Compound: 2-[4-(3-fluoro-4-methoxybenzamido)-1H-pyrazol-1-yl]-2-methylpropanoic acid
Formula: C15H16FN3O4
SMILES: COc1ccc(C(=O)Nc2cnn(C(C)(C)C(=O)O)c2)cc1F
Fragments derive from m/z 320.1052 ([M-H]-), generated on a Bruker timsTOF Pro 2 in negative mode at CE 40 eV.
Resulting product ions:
data = {81.0460: 40, 108.0574: 20, 110.0179: 100, 111.0255: 87, 125.0408: 36, 138.0119: 50, 177.0231: 38, 178.0307: 17, 192.0464: 22, 213.0664: 31, 218.0362: 14, 219.0447: 23, 219.0573: 100, 234.0675: 13, 244.0525: 23, 246.0683: 33}
CCS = 170.0
